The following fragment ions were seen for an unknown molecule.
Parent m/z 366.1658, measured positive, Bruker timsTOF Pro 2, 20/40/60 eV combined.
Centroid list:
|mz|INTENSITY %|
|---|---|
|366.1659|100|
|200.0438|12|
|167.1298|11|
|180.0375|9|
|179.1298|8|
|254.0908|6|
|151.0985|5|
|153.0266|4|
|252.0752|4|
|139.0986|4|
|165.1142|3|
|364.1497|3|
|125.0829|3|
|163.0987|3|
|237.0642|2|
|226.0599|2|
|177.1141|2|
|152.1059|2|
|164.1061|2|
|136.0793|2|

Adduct [M+H]+ -> M = 366.1658 - 1.0073 = 365.1585 Da
Of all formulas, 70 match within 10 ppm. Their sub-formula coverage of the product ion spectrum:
C11H24FN9S2 +1.4 ppm, 81%
C11H24N7O5P +2.4 ppm, 83%
C16H18F3N7 +2.6 ppm, 98%
Note: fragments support C16H18F3N7 best. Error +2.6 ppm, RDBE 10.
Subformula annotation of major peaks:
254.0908 C12H11F3N3+, loss of C4H8N4
200.0438 C8H5F3N3+, loss of C8H14N4
180.0375 C8H4F2N3+, loss of C8H15FN4
179.1298 C9H15N4+, loss of C7H4F3N3
167.1298 C8H15N4+, loss of C8H4F3N3
153.0266 C7H3F2N2+, loss of C9H16FN5
151.0985 C7H11N4+, loss of C9H8F3N3
Substructures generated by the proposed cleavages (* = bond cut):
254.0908 *C1CCN(c2nc(C(F)(F)F)ccc2C#N)CC1
179.1298 *CCC(CC*)c1nc(N(C)C)n[nH]1
Identified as CN(C)c1n[nH]c(C2CCN(c3nc(C(F)(F)F)ccc3C#N)CC2)n1 (molecular formula C16H18F3N7).
